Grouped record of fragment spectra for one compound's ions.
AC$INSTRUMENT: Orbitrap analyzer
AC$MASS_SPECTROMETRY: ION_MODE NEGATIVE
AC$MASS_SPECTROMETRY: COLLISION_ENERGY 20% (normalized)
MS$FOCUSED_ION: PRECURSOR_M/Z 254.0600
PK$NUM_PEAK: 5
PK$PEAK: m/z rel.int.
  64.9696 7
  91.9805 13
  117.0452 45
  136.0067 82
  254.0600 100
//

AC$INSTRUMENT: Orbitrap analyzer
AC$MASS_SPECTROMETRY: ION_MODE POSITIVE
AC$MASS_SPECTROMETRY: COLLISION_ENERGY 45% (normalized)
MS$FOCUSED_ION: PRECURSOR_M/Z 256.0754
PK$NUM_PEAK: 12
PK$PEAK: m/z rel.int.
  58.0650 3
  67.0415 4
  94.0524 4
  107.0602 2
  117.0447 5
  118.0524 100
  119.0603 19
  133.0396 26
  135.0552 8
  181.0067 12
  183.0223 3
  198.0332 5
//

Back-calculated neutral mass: 255.0673 from 254.0600 as [M-H]-; 255.0681 from 256.0754 as [M+H]+.
Identify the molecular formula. C10H13N3O3S. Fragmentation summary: from the [M-H]- precursor, 136.0067 C3H6NO3S-; 117.0452 C7H5N2-; 91.9805 CH2NO2S-; 64.9696 HO2S-. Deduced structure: CC(O)CNS(=O)(=O)c1c[nH]c2ncccc12.
